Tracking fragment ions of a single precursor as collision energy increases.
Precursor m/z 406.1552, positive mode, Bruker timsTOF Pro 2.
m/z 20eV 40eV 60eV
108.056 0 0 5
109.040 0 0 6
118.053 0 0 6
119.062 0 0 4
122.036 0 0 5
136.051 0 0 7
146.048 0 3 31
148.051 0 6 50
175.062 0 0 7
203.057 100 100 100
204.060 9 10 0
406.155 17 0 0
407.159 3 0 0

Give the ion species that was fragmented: [M+H]+
Fragmentation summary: 203.057 C9H7N4O2+; 148.051 C7H6N3O+
Assigned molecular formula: C18H23N5O4S
Inferred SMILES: C1CCCCC12CN(C(=O)c1cnn(-c3ccc(=O)[nH]n3)c1C)CCS2(=O)=O
